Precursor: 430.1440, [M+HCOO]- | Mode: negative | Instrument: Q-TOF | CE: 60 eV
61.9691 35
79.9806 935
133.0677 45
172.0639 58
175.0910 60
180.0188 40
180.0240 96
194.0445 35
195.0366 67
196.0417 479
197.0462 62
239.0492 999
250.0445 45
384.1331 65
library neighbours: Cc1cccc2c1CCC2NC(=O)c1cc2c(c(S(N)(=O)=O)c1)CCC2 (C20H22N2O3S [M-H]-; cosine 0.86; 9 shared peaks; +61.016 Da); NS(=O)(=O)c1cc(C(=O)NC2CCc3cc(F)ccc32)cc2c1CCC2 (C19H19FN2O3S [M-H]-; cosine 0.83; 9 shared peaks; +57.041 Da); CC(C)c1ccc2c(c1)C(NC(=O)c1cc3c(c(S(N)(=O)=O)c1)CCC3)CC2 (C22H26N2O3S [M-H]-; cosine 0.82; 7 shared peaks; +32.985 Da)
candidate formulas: C20H23N3O3S (-0.6 ppm), C14H22F3N3O6 (-0.7 ppm), C18H17F2N7O (-1.2 ppm), C20H20F5NO (-1.8 ppm); 103 CHNOPSFCl formulas within 10 ppm
formula: C20H23N3O3S
precursor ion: C21H24N3O5S-
fragments: 239.0492 C10H11N2O3S-, 195.0366 C9H9NO2S-, 79.9806 H2NO2S-, 61.9691 NOS-
smiles: NS(=O)(=O)c1cc(C(=O)NC2CN(C)Cc3ccccc32)cc2c1CCC2
